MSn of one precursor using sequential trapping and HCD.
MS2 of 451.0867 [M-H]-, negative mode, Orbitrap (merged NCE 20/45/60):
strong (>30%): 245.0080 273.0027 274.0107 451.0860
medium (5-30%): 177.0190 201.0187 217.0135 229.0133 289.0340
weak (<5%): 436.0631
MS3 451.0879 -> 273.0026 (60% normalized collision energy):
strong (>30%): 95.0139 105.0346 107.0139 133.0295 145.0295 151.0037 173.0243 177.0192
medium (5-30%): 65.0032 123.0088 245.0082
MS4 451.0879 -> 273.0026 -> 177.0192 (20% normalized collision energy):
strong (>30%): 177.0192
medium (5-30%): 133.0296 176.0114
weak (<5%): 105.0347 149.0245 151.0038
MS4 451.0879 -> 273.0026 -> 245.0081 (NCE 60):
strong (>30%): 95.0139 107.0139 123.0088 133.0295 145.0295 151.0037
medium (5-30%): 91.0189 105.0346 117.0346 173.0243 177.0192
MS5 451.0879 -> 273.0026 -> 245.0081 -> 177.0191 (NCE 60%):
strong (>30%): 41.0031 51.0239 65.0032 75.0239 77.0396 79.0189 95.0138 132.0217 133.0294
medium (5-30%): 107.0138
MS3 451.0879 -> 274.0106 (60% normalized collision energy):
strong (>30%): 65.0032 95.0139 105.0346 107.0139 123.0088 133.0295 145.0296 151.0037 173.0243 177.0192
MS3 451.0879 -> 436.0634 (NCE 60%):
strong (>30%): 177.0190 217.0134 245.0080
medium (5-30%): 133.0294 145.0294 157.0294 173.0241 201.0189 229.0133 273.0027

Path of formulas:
C20H19O12- -(C7H14O5)-> C13H5O7- -(CO)-> C12H5O6-
C20H19O12- -(C7H13O5)-> C13H6O7-
C20H19O12- -(CH3)-> C19H16O12-
MolecularFormula: C20H20O12
Ontology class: Organoheterocyclic compounds > Benzopyrans > 1-benzopyrans
Output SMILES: c1(O)ccc(O)c2oc3c(OC)c(OC4OC(CO)C(O)C(O)C4O)cc(O)c3c(=O)c12
